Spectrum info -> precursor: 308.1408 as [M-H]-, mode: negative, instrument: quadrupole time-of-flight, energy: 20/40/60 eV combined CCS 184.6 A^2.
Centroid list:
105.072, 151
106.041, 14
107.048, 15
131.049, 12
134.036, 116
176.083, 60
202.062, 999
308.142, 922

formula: C18H19N3O2
smiles: Cc1ccccc1CC(=O)Nc1ccc(NC(=O)C2CC2)nc1
